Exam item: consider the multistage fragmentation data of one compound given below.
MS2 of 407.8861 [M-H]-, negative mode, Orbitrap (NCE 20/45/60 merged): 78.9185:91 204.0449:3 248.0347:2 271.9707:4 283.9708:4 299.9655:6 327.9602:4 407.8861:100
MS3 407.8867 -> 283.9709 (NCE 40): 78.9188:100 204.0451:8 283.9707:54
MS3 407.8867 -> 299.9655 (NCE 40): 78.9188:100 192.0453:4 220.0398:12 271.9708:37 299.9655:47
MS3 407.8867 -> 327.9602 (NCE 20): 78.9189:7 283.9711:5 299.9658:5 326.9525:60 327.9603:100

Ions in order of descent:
C15H8Br2NO3- -(CHBrO2)-> C14H7BrNO-
C15H8Br2NO3- -(CHBrO)-> C14H7BrNO2-
C15H8Br2NO3- -(BrH)-> C15H7BrNO3-
1. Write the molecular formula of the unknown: C15H9Br2NO3
2. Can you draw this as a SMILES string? O=C1Nc2ccc(Br)cc2C1=Cc1cc(O)c(O)c(Br)c1
3. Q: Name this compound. LC3-mHTT-IN-AN1
